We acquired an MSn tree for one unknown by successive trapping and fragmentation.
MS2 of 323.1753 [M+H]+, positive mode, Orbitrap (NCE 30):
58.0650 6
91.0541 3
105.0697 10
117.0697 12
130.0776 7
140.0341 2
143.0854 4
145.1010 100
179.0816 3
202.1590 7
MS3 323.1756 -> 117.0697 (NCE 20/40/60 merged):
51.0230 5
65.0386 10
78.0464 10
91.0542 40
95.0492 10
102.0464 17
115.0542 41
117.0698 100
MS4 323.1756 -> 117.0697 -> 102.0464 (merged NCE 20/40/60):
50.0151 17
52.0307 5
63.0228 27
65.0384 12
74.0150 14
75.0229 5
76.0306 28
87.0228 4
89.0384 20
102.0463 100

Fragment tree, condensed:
C20H23N2O2+ -(C11H14N2O2)-> C9H9+ -(CH3)-> C8H6+
FORMULA: C20H22N2O2
SMILES: Cc1ccccc1C1CC(N(C(=O)c2ncccc2O)C2CC2)C1
